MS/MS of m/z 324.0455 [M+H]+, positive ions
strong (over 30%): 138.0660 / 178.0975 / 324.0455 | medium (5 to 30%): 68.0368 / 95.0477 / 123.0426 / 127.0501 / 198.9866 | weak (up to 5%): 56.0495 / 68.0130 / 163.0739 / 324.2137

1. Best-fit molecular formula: C12H14BrN5O
2. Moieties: methoxy; pyrazole; pyrimidine; aryl bromide
3. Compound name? 2-{3-[(4-bromo-1H-pyrazol-1-yl)methyl]azetidin-1-yl}-5-methoxypyrimidine
4. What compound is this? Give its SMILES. COc1cnc(N2CC(Cn3cc(Br)cn3)C2)nc1
5. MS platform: Orbitrap ID-X, MSn scans merged into one pseudo-MS2
6. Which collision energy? stepped or merged NCE 20/40/45/60
